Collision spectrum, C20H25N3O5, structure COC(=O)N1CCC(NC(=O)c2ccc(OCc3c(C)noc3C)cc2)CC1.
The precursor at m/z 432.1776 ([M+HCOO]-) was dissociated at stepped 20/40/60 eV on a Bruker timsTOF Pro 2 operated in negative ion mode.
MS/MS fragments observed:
>30% | 277.1189 [C14H17N2O4-]; 386.1711 [C20H24N3O5-]
5-30% | 92.0265; 93.0341 [C6H5O-]; 120.0222; 174.0554 [C10H8NO2-]; 275.1030 [C14H15N2O4-]; 276.1115
CCS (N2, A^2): 213.1
